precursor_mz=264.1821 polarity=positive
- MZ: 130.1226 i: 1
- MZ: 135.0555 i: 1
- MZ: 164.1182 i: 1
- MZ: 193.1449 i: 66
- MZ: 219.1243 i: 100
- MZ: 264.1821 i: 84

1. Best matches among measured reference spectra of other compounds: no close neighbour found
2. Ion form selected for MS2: [M+H]+
3. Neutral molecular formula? C13H21N5O
4. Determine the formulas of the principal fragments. 219.1243 C11H15N4O+, 193.1449 C10H17N4+
5. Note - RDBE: 6
6. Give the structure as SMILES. CCNC(=O)N1CCCC(c2nnc3n2CCC3)C1
7. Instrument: Orbitrap ID-X
8. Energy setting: NCE 20%
